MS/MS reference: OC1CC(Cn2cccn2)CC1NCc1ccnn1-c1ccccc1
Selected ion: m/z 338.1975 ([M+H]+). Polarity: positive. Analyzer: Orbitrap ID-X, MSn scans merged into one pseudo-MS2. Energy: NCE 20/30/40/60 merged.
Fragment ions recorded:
# Ion m/z,Int. [%]
130.0651,100
157.0760,51
117.0572,39
95.0492,25
77.0386,25
103.0542,22
89.0385,21
90.0463,16
156.0681,10
51.0229,7
169.0972,6
129.0573,5
105.0448,4
155.0603,4
102.0464,3
128.0495,2
